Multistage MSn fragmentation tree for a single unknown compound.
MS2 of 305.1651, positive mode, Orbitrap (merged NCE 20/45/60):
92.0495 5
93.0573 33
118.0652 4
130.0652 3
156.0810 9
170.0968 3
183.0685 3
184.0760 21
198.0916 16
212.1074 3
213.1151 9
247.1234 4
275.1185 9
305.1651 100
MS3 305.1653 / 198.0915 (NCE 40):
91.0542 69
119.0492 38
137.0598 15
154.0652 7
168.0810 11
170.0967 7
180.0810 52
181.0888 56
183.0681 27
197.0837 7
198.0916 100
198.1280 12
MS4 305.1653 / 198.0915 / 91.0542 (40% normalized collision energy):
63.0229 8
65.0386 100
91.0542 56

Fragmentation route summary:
C20H21N2O+, minus C7H9N gives C13H12NO+, minus C6H5NO gives C7H7+
Question: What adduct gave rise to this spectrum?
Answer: [M+H]+
Question: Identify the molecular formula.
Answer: C20H20N2O
Question: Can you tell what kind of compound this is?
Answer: Pyridines and derivatives
Question: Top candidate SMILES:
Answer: C(C)C1CC(=Cc2cccnc2)C(=O)C(=Cc2cccnc2)C1
